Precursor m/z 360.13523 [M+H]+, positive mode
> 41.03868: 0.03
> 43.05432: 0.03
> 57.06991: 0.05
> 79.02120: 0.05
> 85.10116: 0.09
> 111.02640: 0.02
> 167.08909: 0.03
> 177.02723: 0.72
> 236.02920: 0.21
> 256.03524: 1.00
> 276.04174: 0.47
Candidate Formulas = C16H20F3N3OS (+0.1 ppm), C11H26N3O6PS (-0.1 ppm), C15H22ClF4NO2 (+1.2 ppm), C13H21N5O5S (+4.5 ppm); 45 CHNOPSFCl formulas within 5 ppm
Formula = C16H20F3N3OS
Precursor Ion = C16H21F3N3OS+
Fragments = 276.04174 C10H9F3N3OS+, 256.03524 C10H8F2N3OS+, 236.02920 C10H7FN3OS+, 177.02723 C6H4F3N2O+, 85.10116 C6H13+, 57.06991 C4H9+
Name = Penthiopyrad
Smiles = FC(F)(F)c1nn(C)cc1C(=O)Nc1ccsc1C(C)CC(C)C
Instrument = Orbitrap ID-X
Collision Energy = NCE 30
